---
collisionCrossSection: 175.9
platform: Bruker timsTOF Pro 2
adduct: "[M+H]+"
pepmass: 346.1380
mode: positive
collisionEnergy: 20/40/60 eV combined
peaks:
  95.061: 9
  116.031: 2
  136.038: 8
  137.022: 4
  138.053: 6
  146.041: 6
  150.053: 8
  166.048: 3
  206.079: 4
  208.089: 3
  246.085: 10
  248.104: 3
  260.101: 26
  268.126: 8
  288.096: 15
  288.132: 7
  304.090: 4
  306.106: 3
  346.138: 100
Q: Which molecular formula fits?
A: C15H18F3N3O3
Q: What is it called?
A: 1-[3-(3-cyclopropyl-1,2,4-oxadiazol-5-yl)-3-(trifluoromethyl)pyrrolidin-1-yl]-2-(prop-2-en-1-yloxy)ethan-1-one
Q: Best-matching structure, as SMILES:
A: FC(F)(F)C1(c2nc(C3CC3)no2)CCN(C(=O)COCC=C)C1
